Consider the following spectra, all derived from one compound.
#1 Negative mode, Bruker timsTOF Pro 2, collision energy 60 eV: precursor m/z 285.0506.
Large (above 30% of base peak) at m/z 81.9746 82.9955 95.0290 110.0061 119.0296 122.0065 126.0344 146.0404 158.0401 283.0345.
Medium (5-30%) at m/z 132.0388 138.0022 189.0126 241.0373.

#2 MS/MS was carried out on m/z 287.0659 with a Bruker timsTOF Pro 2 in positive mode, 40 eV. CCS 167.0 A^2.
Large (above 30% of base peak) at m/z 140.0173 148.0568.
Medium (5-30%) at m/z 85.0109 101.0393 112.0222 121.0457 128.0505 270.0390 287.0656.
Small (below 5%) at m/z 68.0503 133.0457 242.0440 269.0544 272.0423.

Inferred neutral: 286.0579 from 285.0506 as [M-H]-, 286.0586 from 287.0659 as [M+H]+
Q: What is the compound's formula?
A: C15H11FN2OS
Q: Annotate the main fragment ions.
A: from the [M+H]+ precursor, 272.0423 C14H9FN2OS+; 270.0390 C15H9FNOS+; 269.0544 C15H10FN2S+; 121.0457 C8H6F+
Q: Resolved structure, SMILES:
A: Cc1csc2[nH]c(C=Cc3cccc(F)c3)nc(=O)c12
